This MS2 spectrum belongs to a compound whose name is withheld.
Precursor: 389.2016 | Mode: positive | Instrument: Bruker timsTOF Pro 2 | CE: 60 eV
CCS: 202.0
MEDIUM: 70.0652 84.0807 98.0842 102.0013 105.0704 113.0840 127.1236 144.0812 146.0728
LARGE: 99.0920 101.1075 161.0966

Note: [M+H]+ assumed; M = 389.2016 - 1.0073 = 388.1943 Da.
Only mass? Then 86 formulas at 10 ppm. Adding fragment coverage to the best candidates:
C17H29FN4O3S -0.3 ppm, 100%
C18H33N2O3PS -1.6 ppm, 100%
C20H28N4O2S +2.6 ppm, 100%
C12H24N10O5 +3.1 ppm, 95%
Parsimony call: C20H28N4O2S (+2.6 ppm, RDBE 9) beats C17H29FN4O3S, which covers the fragments equally but needs more heteroatom kinds.
Taking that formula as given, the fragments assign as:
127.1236 C7H15N2+, loss of C13H14N2O2S
102.0013 C3H4NOS+, loss of C17H25N3O
101.1075 C5H13N2+, loss of C15H16N2O2S
99.0920 C5H11N2+, loss of C15H18N2O2S
98.0842 C5H10N2+, loss of C15H19N2O2S
84.0807 C5H10N+, loss of C15H19N3O2S
70.0652 C4H8N+, loss of C16H21N3O2S
Substructure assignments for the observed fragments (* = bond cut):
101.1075 *N1CCN(C)CC1
99.0920 *N1CCN(C)CC1
98.0842 *N1CCN(C)CC1
84.0807 *CCN(C)CC*
Compound: CC(Sc1nnc(-c2ccc(C(C)(C)C)cc2)o1)C(=O)N1CCN(C)CC1; Formula: C20H28N4O2S
